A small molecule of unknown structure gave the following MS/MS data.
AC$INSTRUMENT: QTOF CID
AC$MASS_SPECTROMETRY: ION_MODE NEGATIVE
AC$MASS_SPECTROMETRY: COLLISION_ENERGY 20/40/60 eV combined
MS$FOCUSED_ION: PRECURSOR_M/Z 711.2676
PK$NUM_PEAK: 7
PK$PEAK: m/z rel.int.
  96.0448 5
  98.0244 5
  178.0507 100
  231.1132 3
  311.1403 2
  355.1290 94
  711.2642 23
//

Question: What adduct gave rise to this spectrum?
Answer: [2M-H]-
Question: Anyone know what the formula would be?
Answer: C19H20N2O5
Question: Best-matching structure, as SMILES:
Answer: CCc1ccccc1N1CC(C(=O)NCc2ccc(C(=O)O)o2)CC1=O
